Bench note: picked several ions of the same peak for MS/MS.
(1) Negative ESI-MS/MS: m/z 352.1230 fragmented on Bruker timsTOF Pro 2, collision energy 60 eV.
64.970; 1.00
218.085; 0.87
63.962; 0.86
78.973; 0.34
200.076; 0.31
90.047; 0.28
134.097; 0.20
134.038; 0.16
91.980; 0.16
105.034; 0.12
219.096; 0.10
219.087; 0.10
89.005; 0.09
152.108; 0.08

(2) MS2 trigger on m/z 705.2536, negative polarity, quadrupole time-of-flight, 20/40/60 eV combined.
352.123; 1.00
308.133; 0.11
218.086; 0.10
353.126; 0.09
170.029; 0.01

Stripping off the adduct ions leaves 353.1303 from 352.1230 as [M-H]-; 353.1304 from 705.2536 as [2M-H]-.
Formula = C17H23NO5S
Fragments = from the [M-H]- precursor, 218.085 C9H16NO3S-; 200.076 C9H14NO2S-; 78.973 HNO2S-; 64.970 HO2S-; 63.962 O2S-
Smiles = O=C(O)c1cccc(CS(=O)(=O)NCC2CCC3(CCCC3)O2)c1
Name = 3-{[({1-oxaspiro[4.4]nonan-2-yl}methyl)sulfamoyl]methyl}benzoic acid
